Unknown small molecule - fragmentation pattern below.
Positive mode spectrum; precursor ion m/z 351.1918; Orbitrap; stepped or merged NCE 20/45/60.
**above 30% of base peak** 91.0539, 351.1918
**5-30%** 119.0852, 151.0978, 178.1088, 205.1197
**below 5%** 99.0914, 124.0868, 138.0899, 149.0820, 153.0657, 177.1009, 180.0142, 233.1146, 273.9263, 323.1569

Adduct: [M+H]+
Formula: C19H22N6O
Smiles: CCC(C(=O)Nc1cnn(-c2ncc(N(C)C)cn2)c1)c1ccccc1
Name: N-{1-[5-(dimethylamino)pyrimidin-2-yl]-1H-pyrazol-4-yl}-2-phenylbutanamide
